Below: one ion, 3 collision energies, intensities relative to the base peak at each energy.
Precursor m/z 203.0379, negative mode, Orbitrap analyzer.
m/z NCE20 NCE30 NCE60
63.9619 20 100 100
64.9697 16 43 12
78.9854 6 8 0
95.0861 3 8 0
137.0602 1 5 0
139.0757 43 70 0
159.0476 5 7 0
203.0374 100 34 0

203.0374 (C8H11O4S-) dominates at low energy and 63.9619 (O2S-) at high energy.
- Adduct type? [M-H]-
- Determine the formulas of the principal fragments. 139.0757 C8H11O2-, 64.9697 HO2S-, 63.9619 O2S-
- Predicted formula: C8H12O4S
- Tentative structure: C12(CCS(=O)(=O)CC1)CC2C(=O)O
